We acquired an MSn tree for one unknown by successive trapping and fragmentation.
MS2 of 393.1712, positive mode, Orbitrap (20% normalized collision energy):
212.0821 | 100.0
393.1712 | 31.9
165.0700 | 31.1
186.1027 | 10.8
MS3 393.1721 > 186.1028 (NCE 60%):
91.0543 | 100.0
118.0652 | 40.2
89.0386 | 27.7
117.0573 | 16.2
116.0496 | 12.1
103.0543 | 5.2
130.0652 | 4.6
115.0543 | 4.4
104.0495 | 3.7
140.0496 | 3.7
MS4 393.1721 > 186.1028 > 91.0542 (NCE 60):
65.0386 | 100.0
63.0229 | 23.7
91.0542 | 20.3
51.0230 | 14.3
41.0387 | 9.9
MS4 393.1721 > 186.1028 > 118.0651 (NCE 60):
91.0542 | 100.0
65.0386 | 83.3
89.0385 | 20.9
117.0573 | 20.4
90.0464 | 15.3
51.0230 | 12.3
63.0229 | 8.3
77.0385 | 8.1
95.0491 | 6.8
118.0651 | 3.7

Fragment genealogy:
C25H21N4O+ -(C14H9NO)-> C11H12N3+ -(C4H5N3)-> C7H7+
Question: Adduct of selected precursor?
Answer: [M+H]+
Question: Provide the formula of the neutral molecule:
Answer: C25H20N4O
Question: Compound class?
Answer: Benzenoids / Fluorenes
Question: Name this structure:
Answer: TrkA-IN-1
Question: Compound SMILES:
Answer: c12ccccc1-c1ccccc1C2NC(=O)Nc1cnc(C)nc1-c1ccccc1
